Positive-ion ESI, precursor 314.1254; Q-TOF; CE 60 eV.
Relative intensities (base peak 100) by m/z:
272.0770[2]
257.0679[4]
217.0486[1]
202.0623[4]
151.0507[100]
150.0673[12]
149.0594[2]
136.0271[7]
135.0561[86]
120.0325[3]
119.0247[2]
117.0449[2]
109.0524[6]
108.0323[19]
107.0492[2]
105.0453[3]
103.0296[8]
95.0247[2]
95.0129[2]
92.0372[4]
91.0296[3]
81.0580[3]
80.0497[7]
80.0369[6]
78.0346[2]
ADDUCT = [M+H]+
FORMULA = C15H15N5O3
PRECURSOR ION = C15H16N5O3+
SMILES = CCCn1nc(-c2nc(-c3ccc(=O)n(C)c3)no2)ccc1=O
